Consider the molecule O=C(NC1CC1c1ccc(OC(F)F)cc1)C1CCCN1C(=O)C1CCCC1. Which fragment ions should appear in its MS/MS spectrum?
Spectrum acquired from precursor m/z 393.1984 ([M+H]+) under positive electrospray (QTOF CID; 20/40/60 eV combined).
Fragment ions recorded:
<peak_list>
  <ion mz="69.071" intensity="0.03"/>
  <ion mz="70.066" intensity="0.36"/>
  <ion mz="97.065" intensity="0.07"/>
  <ion mz="166.124" intensity="1.00"/>
  <ion mz="194.118" intensity="0.99"/>
  <ion mz="297.142" intensity="0.13"/>
  <ion mz="393.199" intensity="0.04"/>
</peak_list>
CCS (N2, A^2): 205.2
